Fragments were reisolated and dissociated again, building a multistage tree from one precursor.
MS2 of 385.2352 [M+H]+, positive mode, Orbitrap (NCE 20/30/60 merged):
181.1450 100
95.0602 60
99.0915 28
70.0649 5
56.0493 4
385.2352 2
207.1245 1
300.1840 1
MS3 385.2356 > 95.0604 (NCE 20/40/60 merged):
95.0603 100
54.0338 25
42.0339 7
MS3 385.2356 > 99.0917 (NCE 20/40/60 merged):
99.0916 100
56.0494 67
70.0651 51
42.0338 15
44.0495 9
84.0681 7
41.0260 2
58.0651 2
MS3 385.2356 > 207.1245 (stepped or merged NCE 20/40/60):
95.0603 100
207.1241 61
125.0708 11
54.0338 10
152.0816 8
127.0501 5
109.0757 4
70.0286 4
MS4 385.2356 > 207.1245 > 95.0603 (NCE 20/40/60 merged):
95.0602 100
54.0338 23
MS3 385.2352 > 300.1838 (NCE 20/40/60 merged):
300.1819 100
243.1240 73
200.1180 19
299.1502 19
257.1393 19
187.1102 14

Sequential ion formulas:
C20H29N6O2+ -(C15H22N4O2)-> C5H7N2+
C20H29N6O2+ -(C15H18N4O2)-> C5H11N2+
C20H29N6O2+ -(C10H14N2O)-> C10H15N4O+ -(C5H8N2O)-> C5H7N2+
C20H29N6O2+ -(C4H7NO)-> C16H22N5O+
MolecularFormula: C20H28N6O2. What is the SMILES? CC(C)C(=O)Nc1ccc(NC(=O)N2CCN(Cc3nccn3C)CC2)cc1.
